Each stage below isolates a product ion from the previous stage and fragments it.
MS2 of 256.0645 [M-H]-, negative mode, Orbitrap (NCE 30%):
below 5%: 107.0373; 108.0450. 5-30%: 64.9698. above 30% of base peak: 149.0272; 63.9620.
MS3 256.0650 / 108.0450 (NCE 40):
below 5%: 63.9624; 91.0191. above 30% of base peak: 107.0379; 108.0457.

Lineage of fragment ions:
C11H14NO4S-, minus C5H8O3S gives C6H6NO-
formula	C11H15NO4S
smiles	O=S(=O)(CC1CCCO1)Nc1ccccc1O
